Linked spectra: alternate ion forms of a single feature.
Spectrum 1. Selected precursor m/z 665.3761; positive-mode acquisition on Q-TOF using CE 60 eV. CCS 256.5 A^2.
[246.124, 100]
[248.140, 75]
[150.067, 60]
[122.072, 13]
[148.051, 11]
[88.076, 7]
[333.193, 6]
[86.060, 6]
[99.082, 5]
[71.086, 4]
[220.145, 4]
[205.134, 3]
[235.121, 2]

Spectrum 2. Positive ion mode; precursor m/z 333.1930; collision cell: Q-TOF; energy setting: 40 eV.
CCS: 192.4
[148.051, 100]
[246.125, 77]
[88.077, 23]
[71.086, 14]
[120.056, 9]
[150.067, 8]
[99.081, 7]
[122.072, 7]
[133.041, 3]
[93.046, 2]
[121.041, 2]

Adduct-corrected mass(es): 332.1844 from 665.3761 as [2M+H]+; 332.1857 from 333.1930 as [M+H]+.
Best-fit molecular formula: C17H24N4O3
Fragmentation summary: from the [M+H]+ precursor, 246.125 C13H16N3O2+, 148.051 C7H6N3O+, 120.056 C6H6N3+, 88.077 C4H10NO+, 71.086 C5H11+
Give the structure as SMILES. CCC(C)Cc1nc(-c2cc(CN3CCOCC3)c[nH]c2=O)no1
Name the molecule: 3-[5-(2-methylbutyl)-1,2,4-oxadiazol-3-yl]-5-[(morpholin-4-yl)methyl]-1,2-dihydropyridin-2-one
